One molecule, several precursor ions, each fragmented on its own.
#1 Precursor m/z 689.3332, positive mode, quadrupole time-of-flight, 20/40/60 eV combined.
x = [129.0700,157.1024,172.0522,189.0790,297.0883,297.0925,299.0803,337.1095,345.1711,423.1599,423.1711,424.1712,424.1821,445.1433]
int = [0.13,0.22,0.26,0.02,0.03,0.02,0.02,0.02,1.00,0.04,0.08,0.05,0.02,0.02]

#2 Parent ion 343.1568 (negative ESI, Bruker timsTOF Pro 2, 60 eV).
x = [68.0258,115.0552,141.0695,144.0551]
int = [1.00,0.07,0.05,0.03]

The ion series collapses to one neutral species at 344.1630 from 689.3332 as [2M+H]+, 344.1641 from 343.1568 as [M-H]-.
Determine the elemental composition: C21H20N4O. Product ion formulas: from the [M-H]- precursor, 141.0695 C11H9-, 115.0552 C9H7-, 68.0258 C2H2N3-. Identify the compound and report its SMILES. O=C(NCC1CC12CCc1ccccc12)c1cccc(-n2cncn2)c1.
